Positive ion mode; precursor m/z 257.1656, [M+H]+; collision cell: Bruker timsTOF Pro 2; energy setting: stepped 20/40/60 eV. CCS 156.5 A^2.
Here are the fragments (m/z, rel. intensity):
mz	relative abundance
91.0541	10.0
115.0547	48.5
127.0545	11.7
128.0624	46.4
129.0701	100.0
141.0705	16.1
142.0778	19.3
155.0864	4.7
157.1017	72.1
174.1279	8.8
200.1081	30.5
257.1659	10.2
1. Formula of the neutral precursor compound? C16H20N2O
2. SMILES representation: O=C(NCC1CC12CCc1ccccc12)NC1CC1
